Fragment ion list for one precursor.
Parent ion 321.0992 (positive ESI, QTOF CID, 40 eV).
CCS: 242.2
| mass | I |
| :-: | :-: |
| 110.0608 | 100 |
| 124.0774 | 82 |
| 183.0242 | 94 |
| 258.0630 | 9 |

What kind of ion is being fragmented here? [M+H]+
Deduce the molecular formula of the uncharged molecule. C16H17ClN2O3
Name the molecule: [(8-chloro-2,3-dihydro-1,4-benzodioxin-6-yl)methyl][(6-methoxypyridin-3-yl)methyl]amine
What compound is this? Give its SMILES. COc1ccc(CNCc2cc(Cl)c3c(c2)OCCO3)cn1
